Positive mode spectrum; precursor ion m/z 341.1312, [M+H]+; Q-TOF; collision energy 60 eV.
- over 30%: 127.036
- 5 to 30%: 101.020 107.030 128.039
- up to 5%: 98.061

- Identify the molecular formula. C16H18F2N2O4
- Translate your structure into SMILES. CN1CC(C(=O)N(CCC(=O)O)Cc2ccc(F)c(F)c2)CC1=O
- Known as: 3-{N-[(3,4-difluorophenyl)methyl]-1-(1-methyl-5-oxopyrrolidin-3-yl)formamido}propanoic acid
